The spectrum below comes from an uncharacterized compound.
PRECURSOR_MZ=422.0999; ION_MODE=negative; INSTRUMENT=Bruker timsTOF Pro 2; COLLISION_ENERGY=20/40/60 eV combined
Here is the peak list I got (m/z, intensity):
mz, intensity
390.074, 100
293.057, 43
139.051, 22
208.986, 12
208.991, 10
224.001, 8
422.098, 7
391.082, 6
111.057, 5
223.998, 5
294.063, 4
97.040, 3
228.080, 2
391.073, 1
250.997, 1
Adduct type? [M-H]-. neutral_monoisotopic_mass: 423.1076. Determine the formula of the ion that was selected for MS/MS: C16H19F3N3O5S-. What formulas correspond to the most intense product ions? 391.082 C15H16F3N3O4S-; 390.074 C15H15F3N3O4S-; 293.057 C11H12F3N2O2S-; 139.051 C6H7N2O2-. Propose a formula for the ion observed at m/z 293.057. C11H12F3N2O2S-. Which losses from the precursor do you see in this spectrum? CH4O (methanol) to 390.074. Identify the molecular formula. C16H20F3N3O5S. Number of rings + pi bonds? 7. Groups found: amide, methoxy, sulfonamide, carbamate, benzene ring, piperazine, trifluoromethyl. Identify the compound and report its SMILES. N1(C(=O)C(C)NC(=O)OC)CCN(S(=O)(=O)c2cccc(C(F)(F)F)c2)CC1.
